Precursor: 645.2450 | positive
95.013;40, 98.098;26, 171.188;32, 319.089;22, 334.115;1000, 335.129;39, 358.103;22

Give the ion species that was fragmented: [2M+Na]+. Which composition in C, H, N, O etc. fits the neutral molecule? C17H17N3O3. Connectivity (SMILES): COc1cc(C)c(NC(=O)c2cn3ccccc3n2)cc1OC. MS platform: Bruker timsTOF Pro 2. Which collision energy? 60 eV. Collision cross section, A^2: 257.8.
